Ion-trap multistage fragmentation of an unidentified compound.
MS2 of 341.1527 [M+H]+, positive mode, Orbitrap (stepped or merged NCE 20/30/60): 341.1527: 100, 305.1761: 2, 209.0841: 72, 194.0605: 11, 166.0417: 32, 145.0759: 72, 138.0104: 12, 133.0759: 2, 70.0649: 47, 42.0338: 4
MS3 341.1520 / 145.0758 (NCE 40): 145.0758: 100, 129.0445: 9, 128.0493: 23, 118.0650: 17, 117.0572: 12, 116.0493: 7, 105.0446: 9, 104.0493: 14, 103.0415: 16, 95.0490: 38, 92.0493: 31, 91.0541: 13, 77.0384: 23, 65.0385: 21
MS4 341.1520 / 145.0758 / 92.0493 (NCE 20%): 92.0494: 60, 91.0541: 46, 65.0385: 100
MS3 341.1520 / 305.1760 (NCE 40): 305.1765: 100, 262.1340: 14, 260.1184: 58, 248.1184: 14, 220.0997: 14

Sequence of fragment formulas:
C19H22ClN4+, minus C10H13ClN2 gives C9H9N2+, minus C3H3N gives C6H6N+
C19H22ClN4+, minus ClH gives C19H21N4+
- Provide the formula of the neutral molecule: C19H21ClN4
- SMILES: c1(N2CCN(Cc3nc4ccccc4n3C)CC2)cccc(Cl)c1
